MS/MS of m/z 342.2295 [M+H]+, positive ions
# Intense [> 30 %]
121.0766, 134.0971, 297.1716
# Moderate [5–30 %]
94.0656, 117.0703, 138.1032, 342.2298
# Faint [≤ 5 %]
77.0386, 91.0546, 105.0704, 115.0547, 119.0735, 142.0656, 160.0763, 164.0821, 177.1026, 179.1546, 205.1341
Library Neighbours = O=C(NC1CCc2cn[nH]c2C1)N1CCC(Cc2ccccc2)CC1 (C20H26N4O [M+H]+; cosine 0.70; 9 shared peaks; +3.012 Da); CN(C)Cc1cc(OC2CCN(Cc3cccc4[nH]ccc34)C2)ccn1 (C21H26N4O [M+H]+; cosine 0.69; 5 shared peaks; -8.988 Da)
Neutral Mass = 341.2216
Formula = C19H27N5O
Fragments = 297.1716 C17H21N4O+, 134.0971 C9H12N+, 121.0766 C7H9N2+, 117.0703 C9H9+, 94.0656 C6H8N+
Smiles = Cc1ccc(C(CNC(=O)NC2CCCc3cn[nH]c32)N(C)C)cc1
Instrument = Bruker timsTOF Pro 2
Collision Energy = stepped 20/40/60 eV
Ccs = 188.2
